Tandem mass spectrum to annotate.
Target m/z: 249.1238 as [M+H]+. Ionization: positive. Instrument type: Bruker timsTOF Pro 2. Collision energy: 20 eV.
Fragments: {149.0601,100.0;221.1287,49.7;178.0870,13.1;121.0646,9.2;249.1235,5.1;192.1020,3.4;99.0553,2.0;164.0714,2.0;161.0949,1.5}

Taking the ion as [M+H]+, the neutral mass is 249.1238 - 1.0073 = 248.1165 Da.
Considering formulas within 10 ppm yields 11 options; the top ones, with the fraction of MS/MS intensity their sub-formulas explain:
C13H16N2O3 +1.7 ppm, 99%
C10H17FN2O4 -2.9 ppm, 2%
C8H17ClN6O +5.2 ppm, 94%
C7H17N6O2P +5.9 ppm, 95%
C13H16N2O3 was retained as the molecular formula: +1.7 ppm, RDBE 7, best fragment agreement.
Going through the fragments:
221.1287 C12H17N2O2+, loss of carbon monoxide (CO)
192.1020 C11H14NO2+, loss of C2H3NO
178.0870 C10H12NO2+, loss of C3H5NO
149.0601 C9H9O2+, loss of C4H8N2O
121.0646 C8H9O+, loss of C5H8N2O2
Which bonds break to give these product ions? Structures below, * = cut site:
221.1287 *CN(CCN*)Cc1ccc(C(=O)OC)cc1
149.0601 *Cc1ccc(C(=O)OC)cc1
121.0646 *Cc1ccc(C(*)=O)cc1
The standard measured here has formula C13H16N2O3 and structure COC(=O)c1ccc(CN2CCNC(=O)C2)cc1.
